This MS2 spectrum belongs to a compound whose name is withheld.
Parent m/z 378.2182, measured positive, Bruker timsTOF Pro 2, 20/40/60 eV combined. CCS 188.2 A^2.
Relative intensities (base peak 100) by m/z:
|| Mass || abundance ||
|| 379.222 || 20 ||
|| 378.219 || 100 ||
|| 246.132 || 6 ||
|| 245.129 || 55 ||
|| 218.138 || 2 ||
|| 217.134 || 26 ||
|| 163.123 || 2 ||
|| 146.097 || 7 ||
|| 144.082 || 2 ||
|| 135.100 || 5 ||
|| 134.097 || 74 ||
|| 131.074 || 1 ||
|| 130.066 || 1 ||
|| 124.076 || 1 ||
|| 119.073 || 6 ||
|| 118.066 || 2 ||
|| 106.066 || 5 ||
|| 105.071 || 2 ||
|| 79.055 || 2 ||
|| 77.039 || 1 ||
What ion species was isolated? [M+H]+. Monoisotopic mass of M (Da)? 377.2103. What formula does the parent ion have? C23H28N3O2+. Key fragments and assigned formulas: 245.129 C14H17N2O2+; 217.134 C13H17N2O+; 134.097 C9H12N+. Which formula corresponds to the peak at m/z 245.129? C14H17N2O2+. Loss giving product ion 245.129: C9H11N. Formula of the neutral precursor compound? C23H27N3O2. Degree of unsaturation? 12. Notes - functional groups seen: amide; lactam; benzene ring; pyridine; pyrrolidine. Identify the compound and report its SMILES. n1ccc(CC2CCN(C(=O)C3CC(=O)N(c4cccc(CC)c4)C3)C2)cc1.
